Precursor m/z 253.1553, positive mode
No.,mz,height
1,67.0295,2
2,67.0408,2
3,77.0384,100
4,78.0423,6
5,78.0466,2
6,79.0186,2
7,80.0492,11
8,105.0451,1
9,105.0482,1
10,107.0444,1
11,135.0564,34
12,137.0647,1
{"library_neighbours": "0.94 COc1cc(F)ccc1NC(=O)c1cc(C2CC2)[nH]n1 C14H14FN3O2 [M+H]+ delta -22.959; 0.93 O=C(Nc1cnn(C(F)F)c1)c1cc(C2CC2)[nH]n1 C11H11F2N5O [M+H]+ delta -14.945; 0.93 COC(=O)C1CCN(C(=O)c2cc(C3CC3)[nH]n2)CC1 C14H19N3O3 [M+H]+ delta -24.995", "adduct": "[M+H]+", "formula": "C13H20N2O3", "fragments": "135.0564 C7H7N2O+", "smiles": "c1c(C(=O)OCCO)nn(C(C)(C)C)c1C1CC1", "name": "2-hydroxyethyl 1-tert-butyl-5-cyclopropyl-1H-pyrazole-3-carboxylate", "instrument": "Bruker timsTOF Pro 2", "collision_energy": "60 eV", "ccs": "160.3"}
